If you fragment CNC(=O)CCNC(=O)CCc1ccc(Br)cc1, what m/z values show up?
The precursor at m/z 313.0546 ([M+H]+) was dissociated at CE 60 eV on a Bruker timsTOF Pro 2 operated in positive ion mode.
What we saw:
strong (>30%): 104.0629 168.9655
medium (5-30%): 78.0470 86.0610 89.0393 90.0470 103.0552 182.9808
weak (<5%): 72.0449 77.0391 103.0873
CCS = 158.6
